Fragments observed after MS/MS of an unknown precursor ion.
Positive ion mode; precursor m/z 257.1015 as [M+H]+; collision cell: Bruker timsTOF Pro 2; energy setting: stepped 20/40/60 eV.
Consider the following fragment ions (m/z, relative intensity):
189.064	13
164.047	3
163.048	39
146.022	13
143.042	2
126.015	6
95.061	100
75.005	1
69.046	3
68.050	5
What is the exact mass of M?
256.0936
Top-ranked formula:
C11H11F3N4
Tentative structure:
CC(Nc1ccc(C(F)(F)F)cn1)c1cn[nH]c1
